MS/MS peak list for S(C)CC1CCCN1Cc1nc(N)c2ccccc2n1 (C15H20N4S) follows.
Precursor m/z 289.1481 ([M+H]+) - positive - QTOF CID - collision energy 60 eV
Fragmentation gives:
         m/z     Relative   annotation
     82.0657           60       C5H8N+
     92.0497           87
     96.0817          121      C6H10N+
    102.0345          301
    117.0584           35
    119.0612          746
    129.0454          999      C8H5N2+
    131.0617           74      C8H7N2+
    142.0535           66      C9H6N2+
    143.0607           67      C9H7N2+
    144.0566           37      C8H6N3+
    146.0719          378      C8H8N3+
    155.0607           75     C10H7N2+
    158.0717          151      C9H8N3+
    159.0802          697      C9H9N3+
    173.0832          154      C9H9N4+
Collision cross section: 165.5
